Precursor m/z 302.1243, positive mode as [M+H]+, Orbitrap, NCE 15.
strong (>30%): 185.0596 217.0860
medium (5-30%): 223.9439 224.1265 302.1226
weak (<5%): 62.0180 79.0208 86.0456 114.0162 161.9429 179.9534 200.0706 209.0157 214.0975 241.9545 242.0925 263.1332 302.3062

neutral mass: 301.1175
precursor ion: C14H16N5O3+
fragments: 217.0860 C13H13O3+; 185.0596 C12H9O2+; 86.0456 CH4N5+
formula: C14H15N5O3
rdbe: 10
smiles: COC(=O)C1=C(C)Nc2nnnn2C1c1cccc(OC)c1
name: methyl 7-(3-methoxyphenyl)-5-methyl-4,7-dihydrotetrazolo[1,5-a]pyrimidine-6-carboxylate
